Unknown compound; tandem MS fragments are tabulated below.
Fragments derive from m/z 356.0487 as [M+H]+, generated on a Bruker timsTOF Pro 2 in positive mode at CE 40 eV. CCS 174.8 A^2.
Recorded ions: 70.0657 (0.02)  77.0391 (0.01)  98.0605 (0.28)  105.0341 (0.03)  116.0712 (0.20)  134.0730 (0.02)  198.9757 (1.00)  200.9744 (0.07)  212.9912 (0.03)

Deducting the [M+H]+ adduct from the precursor gives 356.0487 - 1.0073 = 355.0414 Da.
Allowing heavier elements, C15H18BrNO4 fits at -1.4 ppm (RDBE 7).
Fragment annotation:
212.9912 C9H10BrO+, loss of C6H9NO3
198.9757 C8H8BrO+, loss of C7H11NO3
116.0712 C5H10NO2+, loss of C10H9BrO2
105.0341 C7H5O+, loss of C8H14BrNO3
98.0605 C5H8NO+, loss of C10H11BrO3
Here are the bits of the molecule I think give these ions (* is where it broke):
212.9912 *CCc1ccc(OC)c(Br)c1
198.9757 *Cc1ccc(OC)c(Br)c1
116.0712 *N1CCC(C(=O)O)C1
105.0341 *c1ccc(OC)c(*)c1
Matched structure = 1-[3-(3-bromo-4-methoxyphenyl)propanoyl]pyrrolidine-3-carboxylic acid, C15H18BrNO4, COc1ccc(CCC(=O)N2CCC(C(=O)O)C2)cc1Br
